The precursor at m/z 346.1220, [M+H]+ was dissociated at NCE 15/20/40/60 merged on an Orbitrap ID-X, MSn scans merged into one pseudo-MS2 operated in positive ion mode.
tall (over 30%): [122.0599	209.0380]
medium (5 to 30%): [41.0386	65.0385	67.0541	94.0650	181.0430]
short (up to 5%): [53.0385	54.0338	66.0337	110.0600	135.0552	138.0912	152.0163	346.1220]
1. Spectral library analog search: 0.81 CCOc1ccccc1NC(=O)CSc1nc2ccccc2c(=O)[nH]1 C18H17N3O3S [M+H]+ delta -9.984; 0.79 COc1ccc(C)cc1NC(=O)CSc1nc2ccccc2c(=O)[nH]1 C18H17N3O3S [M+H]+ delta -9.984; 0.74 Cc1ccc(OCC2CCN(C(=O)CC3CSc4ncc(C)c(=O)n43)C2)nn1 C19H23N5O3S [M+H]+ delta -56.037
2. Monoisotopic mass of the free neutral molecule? 345.1147
3. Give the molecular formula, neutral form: C17H19N3O3S
4. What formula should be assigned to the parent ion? C17H20N3O3S+
5. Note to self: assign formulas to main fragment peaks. 209.0380 C9H9N2O2S+; 122.0599 C7H8NO+; 67.0541 C5H7+
6. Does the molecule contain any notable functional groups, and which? amide; thioether; benzene ring; pyrimidine
7. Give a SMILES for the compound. CCOc1ccc(NC(=O)CSc2nc(=O)c3c([nH]2)CCC3)cc1
